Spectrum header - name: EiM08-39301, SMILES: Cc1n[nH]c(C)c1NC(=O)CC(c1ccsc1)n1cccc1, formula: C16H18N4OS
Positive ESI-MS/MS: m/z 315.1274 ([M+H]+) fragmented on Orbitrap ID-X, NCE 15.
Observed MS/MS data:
strong (>30%): 111.026 [C6H7S+] 248.085 [C12H14N3OS+] 138.066 [C6H8N3O+]
medium (5-30%): 206.075 [C10H12N3S+] 162.037 [C9H8NS+] 315.127 [C16H19N4OS+]
weak (<5%): 112.087 [C5H10N3+] 110.071 [C5H8N3+]
